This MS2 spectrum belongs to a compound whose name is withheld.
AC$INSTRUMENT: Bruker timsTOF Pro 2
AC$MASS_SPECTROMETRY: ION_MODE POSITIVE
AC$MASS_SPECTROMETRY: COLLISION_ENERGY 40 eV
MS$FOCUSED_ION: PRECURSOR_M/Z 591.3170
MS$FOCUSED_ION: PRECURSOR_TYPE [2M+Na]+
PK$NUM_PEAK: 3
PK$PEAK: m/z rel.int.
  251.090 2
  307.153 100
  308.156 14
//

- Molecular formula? C16H20N4O
- Canonical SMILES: C1CC1c1cc(C(=O)Nc2ccccn2)nn1C(C)(C)C
